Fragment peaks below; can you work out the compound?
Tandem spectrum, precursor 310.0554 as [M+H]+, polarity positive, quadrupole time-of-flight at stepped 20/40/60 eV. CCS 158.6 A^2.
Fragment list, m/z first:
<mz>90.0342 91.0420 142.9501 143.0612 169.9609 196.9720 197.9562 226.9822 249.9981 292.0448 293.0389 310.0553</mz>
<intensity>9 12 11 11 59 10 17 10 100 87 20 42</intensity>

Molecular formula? C13H16BrN3O
Output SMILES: Cc1ccc(Br)c(C(=O)N2CC3CCC3(N)C2)n1
